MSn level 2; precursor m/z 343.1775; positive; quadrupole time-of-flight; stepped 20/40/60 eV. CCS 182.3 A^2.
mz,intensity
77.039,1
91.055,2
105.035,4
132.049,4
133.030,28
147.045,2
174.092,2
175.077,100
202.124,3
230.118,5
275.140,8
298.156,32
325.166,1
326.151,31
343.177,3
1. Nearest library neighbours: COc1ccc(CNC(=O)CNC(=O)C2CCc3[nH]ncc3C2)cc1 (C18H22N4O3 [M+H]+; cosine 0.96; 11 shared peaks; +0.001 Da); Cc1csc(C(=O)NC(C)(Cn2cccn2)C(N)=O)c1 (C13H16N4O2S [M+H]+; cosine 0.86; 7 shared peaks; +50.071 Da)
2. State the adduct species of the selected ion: [M+H]+
3. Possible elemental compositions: C11H22N10OS (+1.0 ppm), C15H31FO3S2 (+1.0 ppm), C18H22N4O3 (+3.0 ppm); 46 CHNOPSFCl formulas within 10 ppm
4. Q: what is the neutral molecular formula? C18H22N4O3
5. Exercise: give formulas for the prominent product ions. 326.151 C18H20N3O3+, 298.156 C17H20N3O2+, 275.140 C15H19N2O3+, 175.077 C11H11O2+, 133.030 C8H5O2+
6. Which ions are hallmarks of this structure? 105.035 = benzoyl
7. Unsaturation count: 10
8. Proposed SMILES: CC(Cn1cccn1)(NC(=O)c1cccc2c1OCC2(C)C)C(N)=O
